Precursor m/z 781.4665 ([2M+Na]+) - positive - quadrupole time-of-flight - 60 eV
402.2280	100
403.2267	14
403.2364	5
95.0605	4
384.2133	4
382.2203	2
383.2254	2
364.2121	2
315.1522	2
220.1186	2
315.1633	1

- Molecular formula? C19H30FN5O2
- Fragment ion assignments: 402.2280 C19H30FN5NaO2+; 95.0605 C5H7N2+
- List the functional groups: amide, tertiary amine, morpholine, pyrrolidine, pyrazole
- In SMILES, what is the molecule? O=C(NCC1CC(F)CN1Cc1cnn(C)c1)C1(N2CCOCC2)CCC1
